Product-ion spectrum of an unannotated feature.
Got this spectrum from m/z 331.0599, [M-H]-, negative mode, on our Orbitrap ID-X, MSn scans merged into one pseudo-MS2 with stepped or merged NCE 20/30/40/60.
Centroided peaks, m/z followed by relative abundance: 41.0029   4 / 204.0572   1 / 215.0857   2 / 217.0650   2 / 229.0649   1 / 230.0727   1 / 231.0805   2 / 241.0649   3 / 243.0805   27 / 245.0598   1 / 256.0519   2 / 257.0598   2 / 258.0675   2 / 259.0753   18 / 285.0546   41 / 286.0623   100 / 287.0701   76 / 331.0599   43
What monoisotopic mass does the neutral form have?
332.0685
Precursor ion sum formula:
C20H11O5-
Note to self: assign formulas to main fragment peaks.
287.0701 C19H11O3-; 286.0623 C19H10O3-; 285.0546 C19H9O3-
Deduce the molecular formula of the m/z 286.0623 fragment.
C19H10O3-
Which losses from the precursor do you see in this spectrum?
CO2 (carbon dioxide) to 287.0701, CH2O2 (formic acid (or H2O + CO)) to 285.0546
Molecular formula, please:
C20H12O5
Ring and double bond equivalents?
15
So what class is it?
Benzopyrans / 1-benzopyrans
Detected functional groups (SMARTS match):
lactone; phenol; benzene ring
Structure, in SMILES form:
O=C1OC2(c3ccc(O)cc3Oc3cc(O)ccc32)c2ccccc21
Identify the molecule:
fluorescein
